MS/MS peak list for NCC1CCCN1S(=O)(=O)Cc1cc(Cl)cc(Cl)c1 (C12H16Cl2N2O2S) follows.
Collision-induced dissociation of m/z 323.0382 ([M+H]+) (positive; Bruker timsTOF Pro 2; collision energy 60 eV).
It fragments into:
70.0657(3.9) | 72.9843(2.2) | 89.0390(12.6) | 99.0002(7.6) | 118.0325(10.2) | 123.0000(35.6) | 124.0075(16.2) | 132.9610(7.7) | 158.9765(100.0)
Ion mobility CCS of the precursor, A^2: 168.0
